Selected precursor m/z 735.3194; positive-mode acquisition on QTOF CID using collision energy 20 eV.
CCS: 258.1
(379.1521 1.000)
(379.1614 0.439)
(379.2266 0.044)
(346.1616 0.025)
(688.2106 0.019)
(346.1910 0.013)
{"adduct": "[2M+Na]+", "formula": "C19H21FN4O2"}
